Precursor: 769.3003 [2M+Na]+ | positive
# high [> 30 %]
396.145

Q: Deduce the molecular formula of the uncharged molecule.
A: C18H20FN5O3
Q: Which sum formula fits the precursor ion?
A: C36H40F2N10NaO6+
Q: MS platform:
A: Bruker timsTOF Pro 2
Q: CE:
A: 40 eV
Q: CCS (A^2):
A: 287.5
